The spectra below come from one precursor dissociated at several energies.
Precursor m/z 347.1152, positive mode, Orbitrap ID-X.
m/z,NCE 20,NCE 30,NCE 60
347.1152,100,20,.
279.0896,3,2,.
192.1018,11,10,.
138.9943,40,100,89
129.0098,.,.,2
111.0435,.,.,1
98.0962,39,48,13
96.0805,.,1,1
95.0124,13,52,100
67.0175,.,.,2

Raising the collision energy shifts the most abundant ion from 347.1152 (C18H20ClN2O3+) to 95.0124 (C5H3O2+).
{"adduct": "[M+H]+", "fragments": "192.1018 C11H14NO2+, 138.9943 C7H4ClO+, 98.0962 C6H12N+, 95.0124 C5H3O2+", "formula": "C18H19ClN2O3", "smiles": "O=C(NCC1CCN(C(=O)c2ccoc2)CC1)c1ccccc1Cl"}
